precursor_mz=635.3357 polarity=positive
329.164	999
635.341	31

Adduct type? [2M+Na]+
Neutral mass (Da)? 306.1744
Empirical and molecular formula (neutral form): C17H23FN2O2
double_bond_equivalents: 7
MS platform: Bruker timsTOF Pro 2
Energy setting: 20/40/60 eV combined
Collision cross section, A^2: 255.8
